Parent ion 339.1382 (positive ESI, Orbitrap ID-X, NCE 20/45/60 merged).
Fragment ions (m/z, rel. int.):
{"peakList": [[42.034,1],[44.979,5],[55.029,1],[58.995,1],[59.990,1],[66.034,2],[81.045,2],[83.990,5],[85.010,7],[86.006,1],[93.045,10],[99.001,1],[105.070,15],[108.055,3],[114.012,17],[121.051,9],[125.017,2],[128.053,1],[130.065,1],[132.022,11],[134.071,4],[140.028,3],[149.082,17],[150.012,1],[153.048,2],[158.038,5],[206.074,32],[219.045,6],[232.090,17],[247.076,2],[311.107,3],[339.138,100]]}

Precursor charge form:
[M+H]+
Which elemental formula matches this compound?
C17H18N6S
Groups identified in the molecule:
benzene ring; pyrazole
Proposed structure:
CCn1nc(C)cc1-c1nn2c(Cc3ccccc3C)nnc2s1
